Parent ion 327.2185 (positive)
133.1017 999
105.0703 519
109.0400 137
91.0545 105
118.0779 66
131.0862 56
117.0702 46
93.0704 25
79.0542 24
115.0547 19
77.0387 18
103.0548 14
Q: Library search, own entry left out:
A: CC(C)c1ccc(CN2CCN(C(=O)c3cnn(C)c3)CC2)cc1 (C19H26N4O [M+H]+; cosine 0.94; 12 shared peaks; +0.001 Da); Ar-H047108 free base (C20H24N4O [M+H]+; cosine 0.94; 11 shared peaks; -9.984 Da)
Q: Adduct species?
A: [M+H]+
Q: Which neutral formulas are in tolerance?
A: C19H26N4O (+1.7 ppm), C19H34S2 (+3.2 ppm), C16H32F2O2S (+6.5 ppm), C16H30N4OS (-8.6 ppm); 21 CHNOPSFCl formulas within 10 ppm
Q: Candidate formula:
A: C19H26N4O
Q: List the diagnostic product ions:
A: 91.0545 = benzyl/tropylium
Q: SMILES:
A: Cc1[nH]ncc1C(=O)N1CCN(Cc2ccc(C(C)C)cc2)CC1
Q: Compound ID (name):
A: 1-(5-methyl-1H-pyrazole-4-carbonyl)-4-{[4-(propan-2-yl)phenyl]methyl}piperazine
Q: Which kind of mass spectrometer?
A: Bruker timsTOF Pro 2
Q: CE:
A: 40 eV
Q: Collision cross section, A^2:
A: 191.4
